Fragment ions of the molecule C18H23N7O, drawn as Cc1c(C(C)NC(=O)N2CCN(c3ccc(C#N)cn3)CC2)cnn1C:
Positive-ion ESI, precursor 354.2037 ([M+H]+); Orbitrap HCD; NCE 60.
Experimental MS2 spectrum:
30-100%	97.076 [C5H9N2+], 123.091 [C7H11N2+]
5-30%	56.049 [C3H6N+]
0-5%	42.034 [C2H4N+], 67.041 [C4H5N+], 70.028 [C3H4NO+], 82.065 [C5H8N+], 146.071 [C8H8N3+], 172.087 [C10H10N3+], 173.082 [C9H9N4+]
